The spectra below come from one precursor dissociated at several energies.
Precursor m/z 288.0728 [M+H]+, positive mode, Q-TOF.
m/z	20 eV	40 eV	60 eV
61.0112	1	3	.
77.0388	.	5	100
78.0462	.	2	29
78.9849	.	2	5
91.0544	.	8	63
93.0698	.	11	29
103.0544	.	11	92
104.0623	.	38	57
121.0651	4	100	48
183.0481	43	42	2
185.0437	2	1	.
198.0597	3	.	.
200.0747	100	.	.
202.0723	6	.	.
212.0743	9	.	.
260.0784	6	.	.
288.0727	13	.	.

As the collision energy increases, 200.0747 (C9H14NO2S+) gives way to 77.0388 (C6H5+) as the dominant ion.
Major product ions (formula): 200.0747 C9H14NO2S+; 183.0481 C9H11O2S+; 104.0623 C8H8+; 103.0544 C8H7+; 93.0698 C7H9+; 91.0544 C7H7+; 78.0462 C6H6+; 77.0388 C6H5+
Neutral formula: C12H17NO3S2
Structure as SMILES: CSCC(=O)NCCc1ccc(S(C)(=O)=O)cc1
What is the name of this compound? N-[2-(4-methanesulfonylphenyl)ethyl]-2-(methylsulfanyl)acetamide
